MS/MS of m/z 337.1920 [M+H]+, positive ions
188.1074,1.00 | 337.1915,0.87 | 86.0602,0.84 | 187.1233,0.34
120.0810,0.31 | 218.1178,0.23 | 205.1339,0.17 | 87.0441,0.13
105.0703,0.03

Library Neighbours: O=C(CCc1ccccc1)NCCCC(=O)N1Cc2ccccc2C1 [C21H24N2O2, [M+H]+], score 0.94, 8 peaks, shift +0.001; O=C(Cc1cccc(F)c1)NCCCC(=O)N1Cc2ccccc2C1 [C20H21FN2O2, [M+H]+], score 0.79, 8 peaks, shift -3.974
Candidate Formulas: C16H27F3N2S (+0.1 ppm), C21H24N2O2 (+2.8 ppm), C15H26F2N2O4 (-4.0 ppm); 31 CHNOPSFCl formulas within 10 ppm
Formula: C21H24N2O2
Fragments: 218.1178 C13H16NO2+, 205.1339 C12H17N2O+, 188.1074 C12H14NO+, 187.1233 C12H15N2+, 120.0810 C8H10N+, 105.0703 C8H9+, 86.0602 C4H8NO+
Name: N-[4-(2,3-dihydro-1H-isoindol-2-yl)-4-oxobutyl]-2-(2-methylphenyl)acetamide
Smiles: Cc1ccccc1CC(=O)NCCCC(=O)N1Cc2ccccc2C1
Instrument: Bruker timsTOF Pro 2
Collision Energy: 20 eV
Ccs: 187.3
